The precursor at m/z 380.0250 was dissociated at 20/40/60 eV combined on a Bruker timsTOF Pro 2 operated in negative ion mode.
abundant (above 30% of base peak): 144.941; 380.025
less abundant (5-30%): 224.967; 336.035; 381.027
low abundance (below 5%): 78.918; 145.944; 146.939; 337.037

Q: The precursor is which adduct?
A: [M-H]-
Q: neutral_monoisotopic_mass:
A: 381.0324
Q: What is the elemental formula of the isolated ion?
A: C15H15BrN3O4-
Q: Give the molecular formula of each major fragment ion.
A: 336.035 C14H15BrN3O2-, 224.967 C8H6BrN2O-, 144.941 C3H2BrN2-, 78.918 Br-
Q: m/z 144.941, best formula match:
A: C3H2BrN2-
Q: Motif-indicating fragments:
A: 78.918 = bromide
Q: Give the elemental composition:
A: C15H16BrN3O4
Q: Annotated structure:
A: O=C(O)C1CCCN(C(=O)c2ccc(Cn3cc(Br)cn3)o2)C1
Q: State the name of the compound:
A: 1-{5-[(4-bromo-1H-pyrazol-1-yl)methyl]furan-2-carbonyl}piperidine-3-carboxylic acid
